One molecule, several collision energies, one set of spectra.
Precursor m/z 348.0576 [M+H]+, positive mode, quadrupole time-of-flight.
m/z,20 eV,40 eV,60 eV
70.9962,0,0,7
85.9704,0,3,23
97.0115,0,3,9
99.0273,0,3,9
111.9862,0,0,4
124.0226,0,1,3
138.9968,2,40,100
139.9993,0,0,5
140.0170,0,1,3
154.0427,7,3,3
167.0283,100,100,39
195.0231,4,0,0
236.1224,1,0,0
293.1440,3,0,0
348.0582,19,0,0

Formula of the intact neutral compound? C16H14ClN3O2S. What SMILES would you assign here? O=C(Nc1nc(C2CC2)cs1)C(=O)N1CCc2cc(Cl)ccc21.
